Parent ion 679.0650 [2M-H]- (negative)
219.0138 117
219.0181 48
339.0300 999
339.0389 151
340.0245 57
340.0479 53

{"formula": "C14H13FN2O3S2", "precursor_ion": "C28H25F2N4O6S4-", "instrument": "Bruker timsTOF Pro 2", "collision_energy": "20/40/60 eV combined"}
